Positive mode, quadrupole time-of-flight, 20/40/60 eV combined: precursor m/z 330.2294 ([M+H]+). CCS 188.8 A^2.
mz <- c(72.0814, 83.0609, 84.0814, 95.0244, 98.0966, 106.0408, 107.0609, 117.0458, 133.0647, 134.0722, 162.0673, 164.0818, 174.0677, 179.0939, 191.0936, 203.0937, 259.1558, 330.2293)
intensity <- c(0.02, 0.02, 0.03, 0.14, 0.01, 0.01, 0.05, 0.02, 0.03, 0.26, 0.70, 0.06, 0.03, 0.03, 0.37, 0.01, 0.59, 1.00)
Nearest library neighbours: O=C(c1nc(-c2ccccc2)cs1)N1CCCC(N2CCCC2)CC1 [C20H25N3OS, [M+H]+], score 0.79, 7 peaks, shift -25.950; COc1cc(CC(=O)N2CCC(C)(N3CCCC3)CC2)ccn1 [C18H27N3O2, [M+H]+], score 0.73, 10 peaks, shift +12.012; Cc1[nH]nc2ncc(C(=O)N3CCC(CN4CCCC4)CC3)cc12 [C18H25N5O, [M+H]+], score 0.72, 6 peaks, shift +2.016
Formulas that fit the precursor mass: C18H27N5O (+1.7 ppm), C18H35NS2 (+3.1 ppm), C16H32N3O2P (-3.3 ppm), C12H29F2N5O3 (-5.2 ppm), C17H31NO5 (+5.8 ppm); 11 CHNOPSFCl formulas within 10 ppm
State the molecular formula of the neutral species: C18H27N5O
Which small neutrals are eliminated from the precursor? C4H9N (pyrrolidine) to 259.1558
Structure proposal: CC1(N2CCCC2)CCN(C(=O)c2cnc(C3CC3)nc2N)CC1
